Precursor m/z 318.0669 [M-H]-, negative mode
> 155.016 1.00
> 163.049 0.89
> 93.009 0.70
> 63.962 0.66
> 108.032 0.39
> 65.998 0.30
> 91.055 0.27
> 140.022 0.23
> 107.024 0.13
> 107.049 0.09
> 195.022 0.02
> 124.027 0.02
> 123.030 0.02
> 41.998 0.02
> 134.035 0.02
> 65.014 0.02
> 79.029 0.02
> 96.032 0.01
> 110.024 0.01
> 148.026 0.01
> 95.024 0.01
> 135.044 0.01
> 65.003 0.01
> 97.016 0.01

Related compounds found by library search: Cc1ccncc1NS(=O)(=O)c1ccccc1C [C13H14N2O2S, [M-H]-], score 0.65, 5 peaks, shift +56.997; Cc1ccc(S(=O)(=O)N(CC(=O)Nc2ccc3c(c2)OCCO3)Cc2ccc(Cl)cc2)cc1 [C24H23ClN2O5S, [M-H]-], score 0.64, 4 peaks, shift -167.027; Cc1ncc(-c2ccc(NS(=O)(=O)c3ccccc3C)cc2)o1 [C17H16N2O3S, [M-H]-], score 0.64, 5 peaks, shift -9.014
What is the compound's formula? C13H13N5O3S
Q: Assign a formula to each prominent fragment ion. 63.962 O2S-
Number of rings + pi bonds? 10
Functional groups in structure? sulfonamide; benzene ring; pyrimidine
SMILES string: Cc1ccc(S(=O)(=O)Nc2nc3nc(C)cc(=O)n3[nH]2)cc1
MS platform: Orbitrap ID-X
Energy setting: NCE 60%
